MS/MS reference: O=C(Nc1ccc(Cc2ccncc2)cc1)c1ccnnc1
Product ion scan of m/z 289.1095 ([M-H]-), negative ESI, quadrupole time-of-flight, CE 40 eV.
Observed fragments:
less abundant, 5-30% | 207.0564
abundant, above 30% of base peak | 79.0303; 209.0723
